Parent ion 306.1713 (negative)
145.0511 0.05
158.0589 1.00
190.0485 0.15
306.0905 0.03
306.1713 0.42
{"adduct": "[M-H]-", "formula": "C18H21N5", "fragments": "158.0589 C8H6N4-; 145.0511 C7H5N4-", "rdbe": "11", "smiles": "Cc1ccc(C(CNc2ncnc3ncccc23)N(C)C)cc1", "instrument": "Orbitrap ID-X", "collision_energy": "30% (normalized)"}
